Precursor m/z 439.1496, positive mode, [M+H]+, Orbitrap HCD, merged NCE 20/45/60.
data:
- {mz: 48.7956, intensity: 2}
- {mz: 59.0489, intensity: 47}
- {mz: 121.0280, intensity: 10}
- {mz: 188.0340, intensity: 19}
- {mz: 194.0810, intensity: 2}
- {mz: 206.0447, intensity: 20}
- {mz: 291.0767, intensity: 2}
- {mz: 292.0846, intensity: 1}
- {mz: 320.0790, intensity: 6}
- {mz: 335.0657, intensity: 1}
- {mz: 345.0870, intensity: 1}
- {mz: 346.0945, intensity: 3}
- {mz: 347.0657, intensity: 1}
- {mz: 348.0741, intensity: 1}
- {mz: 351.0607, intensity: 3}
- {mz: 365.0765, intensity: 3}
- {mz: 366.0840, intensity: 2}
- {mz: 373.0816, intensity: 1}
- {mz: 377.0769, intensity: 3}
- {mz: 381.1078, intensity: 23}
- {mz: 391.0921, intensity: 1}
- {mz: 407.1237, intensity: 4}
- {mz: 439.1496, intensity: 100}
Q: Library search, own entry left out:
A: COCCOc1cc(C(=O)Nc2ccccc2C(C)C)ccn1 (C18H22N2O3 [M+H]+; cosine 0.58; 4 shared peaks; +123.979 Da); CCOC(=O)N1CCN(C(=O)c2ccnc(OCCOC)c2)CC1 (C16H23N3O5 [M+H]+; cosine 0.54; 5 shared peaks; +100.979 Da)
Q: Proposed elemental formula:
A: C23H22N2O7
Q: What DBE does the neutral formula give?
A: 14
Q: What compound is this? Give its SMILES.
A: COCCn1c(-c2cc(OC)c(OC)c(OC)c2)nc2oc3ccccc3c(=O)c2c1=O
